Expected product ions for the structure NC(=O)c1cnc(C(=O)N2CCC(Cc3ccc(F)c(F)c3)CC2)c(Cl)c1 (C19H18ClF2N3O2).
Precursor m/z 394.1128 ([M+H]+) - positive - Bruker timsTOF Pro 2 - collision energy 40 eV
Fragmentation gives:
155.0016 100
182.9964 36
111.9954 19
173.0118 10
394.1137 3
210.1093 3
127.0358 2
201.0070 2
